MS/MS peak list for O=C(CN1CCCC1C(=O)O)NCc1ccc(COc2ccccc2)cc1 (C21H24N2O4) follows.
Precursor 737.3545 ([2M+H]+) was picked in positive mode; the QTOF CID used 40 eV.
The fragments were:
128.071	22	C6H10NO2+
197.096	5	C14H13O+
275.141	26
323.175	25	C20H23N2O2+
369.182	100	C21H25N2O4+
